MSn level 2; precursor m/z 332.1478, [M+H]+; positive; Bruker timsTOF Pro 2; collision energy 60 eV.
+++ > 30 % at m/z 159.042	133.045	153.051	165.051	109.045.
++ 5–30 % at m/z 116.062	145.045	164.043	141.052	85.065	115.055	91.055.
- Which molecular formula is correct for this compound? C16H20F3NO3
- Which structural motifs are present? amide; alcohol; benzene ring; trifluoromethyl
- Elucidated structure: O=C(NC(CCO)c1cccc(C(F)(F)F)c1)C1CCOCC1
